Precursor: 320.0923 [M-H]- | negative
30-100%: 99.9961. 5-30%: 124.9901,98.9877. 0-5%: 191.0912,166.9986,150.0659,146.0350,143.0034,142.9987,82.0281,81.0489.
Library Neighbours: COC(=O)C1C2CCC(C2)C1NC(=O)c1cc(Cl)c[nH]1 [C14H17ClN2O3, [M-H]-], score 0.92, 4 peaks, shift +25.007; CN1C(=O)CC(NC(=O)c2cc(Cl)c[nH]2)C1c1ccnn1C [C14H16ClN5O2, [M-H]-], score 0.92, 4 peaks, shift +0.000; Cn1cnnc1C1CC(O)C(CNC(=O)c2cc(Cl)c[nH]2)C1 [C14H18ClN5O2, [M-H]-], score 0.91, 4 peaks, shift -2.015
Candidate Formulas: C14H16ClN5O2 (+1.0 ppm), C9H16ClF4N5O (+5.1 ppm), C15H11N7O2 (+6.7 ppm), C9H22ClFN3O4P (-7.7 ppm); 63 CHNOPSFCl formulas within 10 ppm
Formula: C14H16ClN5O2
Rdbe: 9
Groups: amide, lactam, imidazole, aryl chloride
Smiles: Cn1cncc1C1NC(=O)CCC1NC(=O)c1cc(Cl)c[nH]1
Instrument: Bruker timsTOF Pro 2
Collision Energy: 60 eV
Ccs: 174.4
